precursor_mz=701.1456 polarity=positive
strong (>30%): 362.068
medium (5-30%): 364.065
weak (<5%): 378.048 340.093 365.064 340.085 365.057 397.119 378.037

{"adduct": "[2M+Na]+", "formula": "C18H14ClN3O2", "rdbe": "13", "instrument": "Bruker timsTOF Pro 2", "collision_energy": "40 eV", "ccs": "243.5"}
